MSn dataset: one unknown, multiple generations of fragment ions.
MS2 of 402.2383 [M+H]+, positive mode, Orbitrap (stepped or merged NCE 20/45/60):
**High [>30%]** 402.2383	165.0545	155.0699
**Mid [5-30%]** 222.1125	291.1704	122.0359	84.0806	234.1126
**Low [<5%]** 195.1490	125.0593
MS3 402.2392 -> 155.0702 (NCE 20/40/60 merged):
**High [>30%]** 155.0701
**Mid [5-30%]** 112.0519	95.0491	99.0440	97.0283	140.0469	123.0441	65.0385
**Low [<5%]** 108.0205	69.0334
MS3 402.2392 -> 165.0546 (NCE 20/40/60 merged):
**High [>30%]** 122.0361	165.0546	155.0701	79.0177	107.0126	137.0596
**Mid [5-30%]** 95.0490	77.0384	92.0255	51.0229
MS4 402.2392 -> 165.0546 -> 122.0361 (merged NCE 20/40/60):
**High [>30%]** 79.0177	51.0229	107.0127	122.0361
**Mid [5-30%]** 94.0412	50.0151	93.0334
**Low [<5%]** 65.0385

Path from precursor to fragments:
C22H32N3O4+ -(C13H23N3O)-> C9H9O3+ -(C2H3O)-> C7H6O2+
Formula: C22H31N3O4
Smiles: COc1cc(OC)cc(C(=O)N2CCCN(C3CCN(CC4CC4)C3=O)CC2)c1
Name: 1-(CYCLOPROPYLMETHYL)-3-[4-(3,5-DIMETHOXYBENZOYL)-1,4-DIAZEPAN-1-YL]PYRROLIDIN-2-ONE
